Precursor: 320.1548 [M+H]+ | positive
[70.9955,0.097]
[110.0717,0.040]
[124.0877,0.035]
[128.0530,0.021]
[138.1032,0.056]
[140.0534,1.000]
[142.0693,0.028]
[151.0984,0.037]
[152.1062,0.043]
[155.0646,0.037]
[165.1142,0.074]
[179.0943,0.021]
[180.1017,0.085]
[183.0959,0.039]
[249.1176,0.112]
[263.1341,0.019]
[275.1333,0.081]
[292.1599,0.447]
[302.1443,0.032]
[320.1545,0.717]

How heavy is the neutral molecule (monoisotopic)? 319.1467. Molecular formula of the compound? C15H21N5OS. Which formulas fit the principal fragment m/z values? 292.1599 C14H22N5S+; 180.1017 C8H12N4O+; 140.0534 C7H10NS+. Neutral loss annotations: CO (carbon monoxide) to 292.1599. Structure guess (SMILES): CC(C)c1nc(CN2CCN(c3cnn(C)c3)C(=O)C2)cs1. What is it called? 1-(1-methyl-1H-pyrazol-4-yl)-4-{[2-(propan-2-yl)-1,3-thiazol-4-yl]methyl}piperazin-2-one. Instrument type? Bruker timsTOF Pro 2. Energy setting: 20/40/60 eV combined. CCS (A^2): 176.6.
